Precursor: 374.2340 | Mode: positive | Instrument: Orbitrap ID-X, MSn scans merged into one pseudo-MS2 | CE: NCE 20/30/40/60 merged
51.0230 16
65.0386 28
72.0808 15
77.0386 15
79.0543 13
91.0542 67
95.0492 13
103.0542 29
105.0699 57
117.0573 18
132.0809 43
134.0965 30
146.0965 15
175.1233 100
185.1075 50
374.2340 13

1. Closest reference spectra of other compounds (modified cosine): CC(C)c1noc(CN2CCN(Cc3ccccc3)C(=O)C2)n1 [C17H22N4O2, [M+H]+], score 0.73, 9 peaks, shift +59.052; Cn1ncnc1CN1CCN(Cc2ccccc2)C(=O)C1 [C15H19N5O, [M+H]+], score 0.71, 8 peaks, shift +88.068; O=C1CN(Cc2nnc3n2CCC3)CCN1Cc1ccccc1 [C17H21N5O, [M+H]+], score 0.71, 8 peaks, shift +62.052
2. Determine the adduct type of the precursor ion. [M+H]+
3. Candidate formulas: C23H27N5 (+0.2 ppm), C19H32FNO5 (+0.7 ppm), C17H34F3NO2S (+1.3 ppm), C20H28FN5O (-2.9 ppm), C22H32ClN3 (-4.7 ppm); 17 CHNOPSFCl formulas within 5 ppm
4. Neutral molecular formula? C23H27N5
5. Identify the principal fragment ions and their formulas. 185.1075 C12H13N2+; 175.1233 C11H15N2+; 134.0965 C9H12N+; 132.0809 C9H10N+; 105.0699 C8H9+; 103.0542 C8H7+; 91.0542 C7H7+; 65.0386 C5H5+
6. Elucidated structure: Cc1nn(-c2ccccc2)c(C)c1C=NN1CCN(Cc2ccccc2)CC1
7. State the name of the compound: SANT-1
